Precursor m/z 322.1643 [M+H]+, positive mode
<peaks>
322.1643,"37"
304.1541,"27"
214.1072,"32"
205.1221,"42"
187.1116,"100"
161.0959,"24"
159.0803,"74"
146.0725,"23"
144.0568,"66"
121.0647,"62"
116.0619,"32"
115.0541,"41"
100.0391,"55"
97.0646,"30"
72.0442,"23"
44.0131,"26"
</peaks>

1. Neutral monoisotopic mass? 321.1576
2. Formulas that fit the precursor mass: C11H24N5O4P (+1.3 ppm), C17H23NO5 (-1.9 ppm), C13H19F4N5 (-2.0 ppm), C12H23F4NO4 (+2.2 ppm); 11 CHNOPSFCl formulas within 5 ppm
3. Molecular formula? C17H23NO5
4. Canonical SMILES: COc1ccc(C2(CNC(=O)CCC(=O)O)CCOCC2)cc1
5. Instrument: Orbitrap ID-X, MSn scans merged into one pseudo-MS2
6. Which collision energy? NCE 20/30/40/60 merged
